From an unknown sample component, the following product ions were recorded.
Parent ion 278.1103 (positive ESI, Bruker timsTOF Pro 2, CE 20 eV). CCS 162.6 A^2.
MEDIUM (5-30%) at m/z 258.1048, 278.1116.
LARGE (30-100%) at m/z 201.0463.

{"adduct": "[M+H]+", "formula": "C14H13F2N3O", "smiles": "c1cc(-c2cncnc2)cc(F)c1C(=O)NCC(C)F"}
